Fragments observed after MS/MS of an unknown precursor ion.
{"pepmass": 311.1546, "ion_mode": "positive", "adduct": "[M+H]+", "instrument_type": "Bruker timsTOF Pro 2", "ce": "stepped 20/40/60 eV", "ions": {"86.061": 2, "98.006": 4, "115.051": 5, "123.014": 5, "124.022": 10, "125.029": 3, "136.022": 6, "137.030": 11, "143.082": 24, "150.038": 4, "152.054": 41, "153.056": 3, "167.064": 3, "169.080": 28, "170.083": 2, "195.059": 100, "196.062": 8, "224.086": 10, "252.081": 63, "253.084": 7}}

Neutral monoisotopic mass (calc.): 310.1463
Which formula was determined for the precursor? C14H23N4O2S+
Main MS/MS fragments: 252.081 C11H14N3O2S+, 195.059 C9H11N2OS+, 169.080 C8H13N2S+, 152.054 C8H10NS+, 143.082 C6H11N2O2+
Which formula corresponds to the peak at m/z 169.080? C8H13N2S+
What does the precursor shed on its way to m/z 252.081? C3H9N
Determine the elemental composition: C14H22N4O2S
What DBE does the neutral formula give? 6
Moieties: amide; urea; piperidine; thiazole
Compound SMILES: CCN(C)C(=O)CNC(=O)N1CCC(c2nccs2)CC1
